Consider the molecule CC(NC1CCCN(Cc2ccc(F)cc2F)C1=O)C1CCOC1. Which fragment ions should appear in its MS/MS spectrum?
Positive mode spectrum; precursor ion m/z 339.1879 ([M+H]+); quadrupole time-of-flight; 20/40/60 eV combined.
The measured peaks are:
strong at m/z 339.188 [C18H25F2N2O2+]	127.036 [C7H5F2+].
medium at m/z 253.115 [C13H15F2N2O+]	196.094 [C11H12F2N+]	241.115 [C12H15F2N2O+].
weak at m/z 84.082 [C5H10N+]	70.066 [C4H8N+]	98.097 [C6H12N+]	194.078 [C11H10F2N+]	82.066 [C5H8N+]	225.120 [C12H15F2N2+]	223.105 [C12H13F2N2+].
